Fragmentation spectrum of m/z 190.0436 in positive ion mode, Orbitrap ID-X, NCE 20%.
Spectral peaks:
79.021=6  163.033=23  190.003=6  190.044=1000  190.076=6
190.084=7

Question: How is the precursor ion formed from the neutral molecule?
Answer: [M+H]+
Question: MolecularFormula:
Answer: C9H7N3S
Question: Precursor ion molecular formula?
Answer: C9H8N3S+
Question: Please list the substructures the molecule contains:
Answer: benzene ring, thiazole
Question: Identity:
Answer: Tricyclazole
Question: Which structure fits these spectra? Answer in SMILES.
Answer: Cc1cccc2sc3nncn3c12
